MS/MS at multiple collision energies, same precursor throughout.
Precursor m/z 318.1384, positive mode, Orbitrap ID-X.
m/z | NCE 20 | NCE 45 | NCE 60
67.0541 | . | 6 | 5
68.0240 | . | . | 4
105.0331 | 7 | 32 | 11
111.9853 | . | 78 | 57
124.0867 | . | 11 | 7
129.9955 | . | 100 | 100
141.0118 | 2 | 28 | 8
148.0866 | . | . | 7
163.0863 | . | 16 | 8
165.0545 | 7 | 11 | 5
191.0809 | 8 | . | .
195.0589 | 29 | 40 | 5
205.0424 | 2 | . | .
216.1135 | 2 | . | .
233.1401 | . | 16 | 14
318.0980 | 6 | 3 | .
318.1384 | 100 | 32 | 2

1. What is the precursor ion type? [M+H]+
2. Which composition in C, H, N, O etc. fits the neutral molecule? C15H19N5OS
3. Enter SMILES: Cc1cnc(N(C)C2CCCN(C(=O)c3cscn3)C2)nc1
